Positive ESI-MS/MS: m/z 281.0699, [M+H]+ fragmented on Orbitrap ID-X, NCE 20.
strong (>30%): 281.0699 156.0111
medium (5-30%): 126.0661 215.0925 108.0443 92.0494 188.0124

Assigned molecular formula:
C11H12N4O3S
Putative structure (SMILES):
COc1cc(NS(=O)(=O)c2ccc(N)cc2)ncn1
So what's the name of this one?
sulfamonomethoxine
